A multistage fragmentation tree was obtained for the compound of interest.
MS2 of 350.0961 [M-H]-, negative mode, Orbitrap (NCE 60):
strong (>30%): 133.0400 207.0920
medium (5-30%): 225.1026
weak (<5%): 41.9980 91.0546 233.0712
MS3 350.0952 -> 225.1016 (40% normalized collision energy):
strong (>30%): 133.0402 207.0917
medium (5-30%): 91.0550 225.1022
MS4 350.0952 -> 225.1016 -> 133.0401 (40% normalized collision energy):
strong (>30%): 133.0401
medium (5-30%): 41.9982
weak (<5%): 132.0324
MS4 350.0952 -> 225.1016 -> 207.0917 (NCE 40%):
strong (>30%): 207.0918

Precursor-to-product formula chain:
C19H16N3O2S- -(C5H3NOS)-> C14H13N2O- -(C7H8)-> C7H5N2O-
C19H16N3O2S- -(C5H3NOS)-> C14H13N2O- -(H2O)-> C14H11N2-
Deduce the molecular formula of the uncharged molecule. C19H17N3O2S. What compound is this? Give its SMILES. Cc1ccccc1C(=O)Nc1ccccc1NC(=O)Nc1cccs1.
